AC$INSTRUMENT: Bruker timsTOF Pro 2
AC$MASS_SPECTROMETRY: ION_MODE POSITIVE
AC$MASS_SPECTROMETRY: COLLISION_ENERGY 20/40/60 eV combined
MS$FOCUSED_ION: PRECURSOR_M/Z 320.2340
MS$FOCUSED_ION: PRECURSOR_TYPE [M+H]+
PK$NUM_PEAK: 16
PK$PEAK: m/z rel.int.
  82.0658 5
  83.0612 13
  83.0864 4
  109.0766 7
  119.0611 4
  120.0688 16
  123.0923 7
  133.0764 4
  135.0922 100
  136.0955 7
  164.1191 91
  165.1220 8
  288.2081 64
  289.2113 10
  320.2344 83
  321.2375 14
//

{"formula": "C18H29N3O2", "smiles": "COC1(c2nccn2C)CCN(C(=O)CC(C)(C)C2CC2)CC1"}
